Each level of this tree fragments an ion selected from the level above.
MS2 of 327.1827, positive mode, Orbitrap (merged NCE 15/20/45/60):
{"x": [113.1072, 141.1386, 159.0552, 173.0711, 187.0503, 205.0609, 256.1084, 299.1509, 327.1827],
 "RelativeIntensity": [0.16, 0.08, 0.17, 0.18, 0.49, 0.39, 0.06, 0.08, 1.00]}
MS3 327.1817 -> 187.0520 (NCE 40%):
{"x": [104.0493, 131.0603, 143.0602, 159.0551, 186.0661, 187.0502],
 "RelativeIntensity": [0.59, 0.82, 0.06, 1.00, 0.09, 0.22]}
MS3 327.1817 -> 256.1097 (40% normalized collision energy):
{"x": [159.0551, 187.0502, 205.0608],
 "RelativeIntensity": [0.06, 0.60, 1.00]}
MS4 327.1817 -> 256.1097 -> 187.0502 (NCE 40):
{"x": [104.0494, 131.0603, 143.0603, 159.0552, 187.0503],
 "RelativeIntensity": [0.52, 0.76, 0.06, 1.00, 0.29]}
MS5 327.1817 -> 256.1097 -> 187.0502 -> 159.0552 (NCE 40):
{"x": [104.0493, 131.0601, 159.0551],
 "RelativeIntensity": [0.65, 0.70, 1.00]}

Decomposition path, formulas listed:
C18H23N4O2+ -(C4H9N)-> C14H14N3O2+ -(C4H7N)-> C10H7N2O2+ -(CO)-> C9H7N2O+
Which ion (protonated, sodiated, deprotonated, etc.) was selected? [M+H]+. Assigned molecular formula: C18H22N4O2. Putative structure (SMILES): C1(N2CCCC2)CCN(C(=O)c2c[nH]c3nc(C)ccc3c2=O)C1.
